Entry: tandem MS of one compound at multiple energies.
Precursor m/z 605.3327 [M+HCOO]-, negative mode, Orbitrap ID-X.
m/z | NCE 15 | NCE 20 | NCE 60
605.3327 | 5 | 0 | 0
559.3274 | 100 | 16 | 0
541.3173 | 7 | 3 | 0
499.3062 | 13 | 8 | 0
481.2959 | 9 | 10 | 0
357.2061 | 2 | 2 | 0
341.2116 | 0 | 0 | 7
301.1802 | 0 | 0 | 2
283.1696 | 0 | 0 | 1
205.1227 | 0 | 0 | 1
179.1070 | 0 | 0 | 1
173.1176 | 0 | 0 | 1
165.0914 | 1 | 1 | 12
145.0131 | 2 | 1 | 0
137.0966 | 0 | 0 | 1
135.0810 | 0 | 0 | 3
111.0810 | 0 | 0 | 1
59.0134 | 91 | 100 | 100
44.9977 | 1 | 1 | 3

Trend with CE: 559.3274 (C32H47O8-) dominant early, 59.0134 (C2H3O2-) dominant late.
Neutral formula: C32H48O8. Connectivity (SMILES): CC(=O)OC(C)(C)CCC(=O)C(C)(O)C1C(O)CC2(C)C3CC=C4C(CC(O)C(=O)C4(C)C)C3(C)C(=O)CC12C. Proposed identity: Dihydrocucurbitacin b. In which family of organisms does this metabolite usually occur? Cucurbitaceae.
